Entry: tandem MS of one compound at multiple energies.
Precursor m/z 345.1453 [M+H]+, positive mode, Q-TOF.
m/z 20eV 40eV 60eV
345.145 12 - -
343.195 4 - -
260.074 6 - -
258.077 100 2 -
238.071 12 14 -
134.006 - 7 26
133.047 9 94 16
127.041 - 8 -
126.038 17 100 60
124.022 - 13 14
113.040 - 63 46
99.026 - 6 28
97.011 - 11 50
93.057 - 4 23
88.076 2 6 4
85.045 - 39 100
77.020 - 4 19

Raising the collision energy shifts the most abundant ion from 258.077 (C12H14F2NOS+) to 85.045 (C5H6F+).
1. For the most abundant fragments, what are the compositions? 258.077 C12H14F2NOS+, 134.006 C7H4NS+, 133.047 C6H7F2O+, 126.038 C6H8NS+, 124.022 C6H6NS+, 99.026 C5H7S+, 97.011 C5H5S+, 93.057 C6H7N+
2. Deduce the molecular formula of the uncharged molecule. C16H22F2N2O2S
3. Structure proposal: CC1(C(F)F)CC1C(=O)NCC(c1cccs1)N1CCOCC1
